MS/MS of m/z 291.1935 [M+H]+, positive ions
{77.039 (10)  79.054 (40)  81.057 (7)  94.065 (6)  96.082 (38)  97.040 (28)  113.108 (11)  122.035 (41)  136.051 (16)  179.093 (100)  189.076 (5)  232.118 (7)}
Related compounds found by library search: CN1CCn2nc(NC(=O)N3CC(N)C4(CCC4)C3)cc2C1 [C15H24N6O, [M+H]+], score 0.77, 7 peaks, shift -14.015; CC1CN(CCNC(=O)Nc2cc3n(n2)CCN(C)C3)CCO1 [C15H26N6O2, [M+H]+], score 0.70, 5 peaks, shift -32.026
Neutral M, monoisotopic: 290.1855
From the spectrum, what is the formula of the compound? C14H22N6O
Determine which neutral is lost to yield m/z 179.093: C6H12N2
Please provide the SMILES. CN1CCn2nc(NC(=O)N3CC4CCC4(N)C3)cc2C1
Instrument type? Bruker timsTOF Pro 2
Collision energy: 40 eV
Collision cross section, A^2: 174.1
